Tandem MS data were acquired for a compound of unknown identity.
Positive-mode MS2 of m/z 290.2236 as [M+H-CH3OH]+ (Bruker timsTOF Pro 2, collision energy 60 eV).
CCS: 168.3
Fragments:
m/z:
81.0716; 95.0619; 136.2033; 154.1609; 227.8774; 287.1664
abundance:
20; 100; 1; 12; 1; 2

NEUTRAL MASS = 321.2416
PRECURSOR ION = C17H28N3O+
FRAGMENTS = 154.1609 C10H20N+, 95.0619 C5H7N2+, 81.0716 C6H9+
FORMULA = C18H31N3O2
RDBE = 5
GROUPS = amide; methoxy; pyrazole
SMILES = CCCCN(C(=O)CCc1cnn(C)c1)C1CCCCC1OC
NAME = rac-N-butyl-N-[(1R,2R)-2-methoxycyclohexyl]-3-(1-methyl-1H-pyrazol-4-yl)propanamide
